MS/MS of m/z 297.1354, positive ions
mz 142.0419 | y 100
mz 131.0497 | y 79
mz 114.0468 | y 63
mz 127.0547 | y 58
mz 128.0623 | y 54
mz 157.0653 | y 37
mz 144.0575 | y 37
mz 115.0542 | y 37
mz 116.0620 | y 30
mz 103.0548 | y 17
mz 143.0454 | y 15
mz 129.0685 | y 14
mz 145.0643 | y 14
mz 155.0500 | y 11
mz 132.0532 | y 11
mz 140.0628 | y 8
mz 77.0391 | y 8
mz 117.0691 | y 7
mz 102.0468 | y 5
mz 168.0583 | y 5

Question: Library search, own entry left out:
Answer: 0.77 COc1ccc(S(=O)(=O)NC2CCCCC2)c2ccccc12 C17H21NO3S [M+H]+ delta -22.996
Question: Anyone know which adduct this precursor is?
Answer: [M+H]+
Question: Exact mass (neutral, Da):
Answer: 296.1273
Question: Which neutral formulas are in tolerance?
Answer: C16H16N4O2 (+2.7 ppm), C12H24O6S (-4.2 ppm), C13H20ClF3N2 (+4.8 ppm), C9H13FN10O (+7.9 ppm), C14H26Cl2O2 (-9.7 ppm); 29 CHNOPSFCl formulas within 10 ppm
Question: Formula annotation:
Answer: C16H16N4O2
Question: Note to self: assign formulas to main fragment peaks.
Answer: 131.0497 C9H7O+; 127.0547 C10H7+; 114.0468 C9H6+
Question: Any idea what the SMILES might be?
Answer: COc1ccc2ccc(OCc3nnnn3C3CC3)cc2c1
Question: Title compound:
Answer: 1-cyclopropyl-5-{[(7-methoxynaphthalen-2-yl)oxy]methyl}-1H-1,2,3,4-tetrazole
Question: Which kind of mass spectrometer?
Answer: Bruker timsTOF Pro 2
Question: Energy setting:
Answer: 60 eV
Question: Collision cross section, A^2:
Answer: 173.6
